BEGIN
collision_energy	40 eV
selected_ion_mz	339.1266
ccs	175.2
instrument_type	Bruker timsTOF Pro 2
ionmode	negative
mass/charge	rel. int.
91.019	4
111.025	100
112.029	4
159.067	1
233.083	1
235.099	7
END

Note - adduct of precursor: [M-H]-. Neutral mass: 340.1336. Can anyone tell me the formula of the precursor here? C18H16FN4O2-. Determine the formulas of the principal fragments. 111.025 C6H4FO-, 91.019 C6H3O-. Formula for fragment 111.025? C6H4FO-. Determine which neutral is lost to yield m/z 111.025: C12H12N4O. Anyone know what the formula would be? C18H17FN4O2. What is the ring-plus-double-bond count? 12. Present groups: amide, benzene ring, aryl fluoride. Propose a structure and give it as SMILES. CCn1cnnc1-c1ccccc1NC(=O)COc1ccccc1F.
